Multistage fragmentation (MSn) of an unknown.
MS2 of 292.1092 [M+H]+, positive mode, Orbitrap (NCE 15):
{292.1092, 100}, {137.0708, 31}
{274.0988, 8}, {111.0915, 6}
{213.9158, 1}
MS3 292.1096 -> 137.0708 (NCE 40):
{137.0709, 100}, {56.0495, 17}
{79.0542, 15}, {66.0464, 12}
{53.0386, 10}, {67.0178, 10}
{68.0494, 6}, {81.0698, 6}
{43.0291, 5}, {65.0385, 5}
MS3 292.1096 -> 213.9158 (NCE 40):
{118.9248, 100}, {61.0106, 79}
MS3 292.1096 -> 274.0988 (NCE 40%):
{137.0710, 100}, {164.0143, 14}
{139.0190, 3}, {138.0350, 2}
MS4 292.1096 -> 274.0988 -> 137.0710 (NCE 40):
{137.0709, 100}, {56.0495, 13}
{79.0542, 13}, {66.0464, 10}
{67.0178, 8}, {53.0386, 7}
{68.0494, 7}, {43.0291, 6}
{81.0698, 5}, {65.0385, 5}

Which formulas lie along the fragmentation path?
C14H15FN3O3+ -(C7H6FNO2)-> C7H9N2O+
C14H15FN3O3+ -(H2O)-> C14H13FN3O2+ -(C7H4FNO)-> C7H9N2O+
Based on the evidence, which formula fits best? C14H14FN3O3. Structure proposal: Cc1nn(C)c(C)c1C(=O)Nc1ccc(F)c(C(=O)O)c1.
